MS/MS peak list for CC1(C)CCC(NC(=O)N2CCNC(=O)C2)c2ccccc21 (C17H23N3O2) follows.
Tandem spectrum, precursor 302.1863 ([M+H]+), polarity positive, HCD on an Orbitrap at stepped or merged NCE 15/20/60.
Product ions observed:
INTENSE, over 30%	159.117, 117.070, 144.077
MODERATE, 5 to 30%	99.055, 73.076
FAINT, up to 5%	131.085, 44.049, 115.054, 91.054, 101.071, 41.038
